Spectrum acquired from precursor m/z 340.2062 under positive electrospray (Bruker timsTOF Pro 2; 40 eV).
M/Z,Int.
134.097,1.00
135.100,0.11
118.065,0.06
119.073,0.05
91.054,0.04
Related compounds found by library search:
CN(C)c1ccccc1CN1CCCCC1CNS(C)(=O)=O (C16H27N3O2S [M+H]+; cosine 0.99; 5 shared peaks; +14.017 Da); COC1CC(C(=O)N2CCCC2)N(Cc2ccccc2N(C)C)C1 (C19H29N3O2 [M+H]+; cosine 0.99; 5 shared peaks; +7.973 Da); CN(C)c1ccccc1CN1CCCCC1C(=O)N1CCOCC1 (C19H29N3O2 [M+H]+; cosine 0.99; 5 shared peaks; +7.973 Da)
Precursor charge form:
[M+H]+
What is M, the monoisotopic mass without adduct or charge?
339.1980
Anyone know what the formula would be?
C17H29N3O2S
Formula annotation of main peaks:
134.097 C9H12N+, 119.073 C8H9N+, 118.065 C8H8N+
Unsaturation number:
5
Top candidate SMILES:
CN(C)c1ccccc1CN1CCCCC1CCNS(C)(=O)=O
